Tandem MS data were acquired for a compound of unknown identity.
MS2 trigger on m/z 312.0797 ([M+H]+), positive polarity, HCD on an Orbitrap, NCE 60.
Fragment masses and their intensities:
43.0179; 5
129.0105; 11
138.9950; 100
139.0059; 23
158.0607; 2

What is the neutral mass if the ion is [M+H]+? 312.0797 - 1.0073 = 311.0724 Da.
Of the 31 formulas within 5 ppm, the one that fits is C18H14ClNO2 (+3.6 ppm, RDBE 12).
With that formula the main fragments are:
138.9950 C7H4ClO+, loss of C11H11NO
43.0179 C2H3O+, loss of C16H12ClNO
Product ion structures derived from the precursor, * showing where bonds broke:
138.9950 *C(=O)c1ccc(Cl)cc1
Result: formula C18H14ClNO2, SMILES CC(=O)c1c(C)c(C(=O)c2ccc(Cl)cc2)n2ccccc12
